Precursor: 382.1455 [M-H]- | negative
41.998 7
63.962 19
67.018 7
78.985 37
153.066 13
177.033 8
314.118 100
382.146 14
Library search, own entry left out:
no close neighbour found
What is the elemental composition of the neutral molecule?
C17H25N3O5S
Write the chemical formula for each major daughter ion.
314.118 C13H20N3O4S-; 177.033 C5H9N2O3S-; 78.985 CH3O2S-; 67.018 C4H3O-; 63.962 O2S-; 41.998 CNO-
Groups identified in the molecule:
amide; sulfone; tertiary amine; piperidine; furan
Report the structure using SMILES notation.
O=C(NCCN1CCS(=O)(=O)CC1)C1CCCCN1C(=O)c1ccco1
Which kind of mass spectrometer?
Orbitrap ID-X
Collision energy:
merged NCE 15/20/60
